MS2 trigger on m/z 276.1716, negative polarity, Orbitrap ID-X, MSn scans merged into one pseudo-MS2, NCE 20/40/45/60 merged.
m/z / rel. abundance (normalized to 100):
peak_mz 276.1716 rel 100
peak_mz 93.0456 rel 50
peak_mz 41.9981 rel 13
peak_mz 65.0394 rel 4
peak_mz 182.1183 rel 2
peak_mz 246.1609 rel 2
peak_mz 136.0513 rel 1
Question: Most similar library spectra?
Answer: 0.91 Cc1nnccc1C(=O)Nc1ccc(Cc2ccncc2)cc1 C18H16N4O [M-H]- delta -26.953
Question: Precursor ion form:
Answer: [M-H]-
Question: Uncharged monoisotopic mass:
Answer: 277.1790
Question: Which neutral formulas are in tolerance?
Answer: C15H23N3O2 (-0.5 ppm), C10H24ClN7 (+2.5 ppm), C8H23N9S (-3.0 ppm), C12H24FN3O3 (-4.7 ppm)
Question: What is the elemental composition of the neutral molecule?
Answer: C15H23N3O2
Question: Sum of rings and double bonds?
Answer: 6
Question: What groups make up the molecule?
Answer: amide; alcohol; long alkyl chain
Question: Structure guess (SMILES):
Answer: Cc1nnccc1C(=O)NC1(CO)CCCCCCC1
